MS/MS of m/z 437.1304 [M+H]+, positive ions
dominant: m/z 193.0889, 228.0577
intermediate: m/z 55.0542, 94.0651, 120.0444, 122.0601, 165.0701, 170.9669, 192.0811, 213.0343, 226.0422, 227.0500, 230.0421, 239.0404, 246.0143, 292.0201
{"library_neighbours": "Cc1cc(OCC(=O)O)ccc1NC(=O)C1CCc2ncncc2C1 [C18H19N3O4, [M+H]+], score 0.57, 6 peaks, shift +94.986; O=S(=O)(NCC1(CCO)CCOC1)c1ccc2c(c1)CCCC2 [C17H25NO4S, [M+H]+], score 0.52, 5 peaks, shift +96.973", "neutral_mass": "436.1224", "formula": "C21H25ClN2O4S", "fragments": "246.0143 C13H9ClNS+, 228.0577 C14H11ClN+, 226.0422 C14H9ClN+, 192.0811 C14H10N+, 165.0701 C13H9+", "class": "Fatty acids and conjugates", "name": "Tianeptine", "smiles": "C1(NCCCCCCC(=O)O)c2ccccc2N(C)S(=O)(=O)c2cc(Cl)ccc21", "instrument": "Orbitrap ID-X", "collision_energy": "NCE 60"}
